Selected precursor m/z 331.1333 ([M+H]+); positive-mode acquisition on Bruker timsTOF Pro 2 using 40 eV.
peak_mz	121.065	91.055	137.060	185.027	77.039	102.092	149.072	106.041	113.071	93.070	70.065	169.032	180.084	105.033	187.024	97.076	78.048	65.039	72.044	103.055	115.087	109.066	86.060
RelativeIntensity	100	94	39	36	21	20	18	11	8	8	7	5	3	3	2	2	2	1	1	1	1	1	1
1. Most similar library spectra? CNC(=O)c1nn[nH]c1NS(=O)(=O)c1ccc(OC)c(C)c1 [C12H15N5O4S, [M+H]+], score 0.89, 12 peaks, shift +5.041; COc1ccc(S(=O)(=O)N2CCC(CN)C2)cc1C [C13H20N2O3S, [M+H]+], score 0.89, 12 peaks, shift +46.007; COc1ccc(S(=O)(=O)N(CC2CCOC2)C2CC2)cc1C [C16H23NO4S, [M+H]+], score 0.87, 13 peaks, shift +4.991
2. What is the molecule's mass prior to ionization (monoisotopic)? 330.1249
3. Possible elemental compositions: C14H28ClFOS2 (+1.8 ppm), C14H22N2O5S (+3.3 ppm), C11H24ClFN4O2S (-9.8 ppm); 63 CHNOPSFCl formulas within 10 ppm
4. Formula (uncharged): C14H22N2O5S
5. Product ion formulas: 185.027 C8H9O3S+; 121.065 C8H9O+; 102.092 C5H12NO+; 91.055 C7H7+; 77.039 C6H5+
6. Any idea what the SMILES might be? COCCN(C(C)C(N)=O)S(=O)(=O)c1ccc(OC)c(C)c1
